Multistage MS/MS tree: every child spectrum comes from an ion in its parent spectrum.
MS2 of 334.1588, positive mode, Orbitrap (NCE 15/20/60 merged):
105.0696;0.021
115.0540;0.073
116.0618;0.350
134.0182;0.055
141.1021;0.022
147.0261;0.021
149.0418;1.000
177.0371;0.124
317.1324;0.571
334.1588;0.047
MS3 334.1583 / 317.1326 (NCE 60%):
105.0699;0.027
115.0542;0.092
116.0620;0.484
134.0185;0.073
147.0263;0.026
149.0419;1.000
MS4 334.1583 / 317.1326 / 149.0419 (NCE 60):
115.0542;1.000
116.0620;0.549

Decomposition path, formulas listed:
C17H24N3O2S+, minus H3N gives C17H21N2O2S+, minus C8H12N2O2 gives C9H9S+
{"adduct": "[M+H]+", "formula": "C17H23N3O2S", "smiles": "NC(=O)NCC1CCCN(C(=O)C2CCSc3ccccc32)C1"}
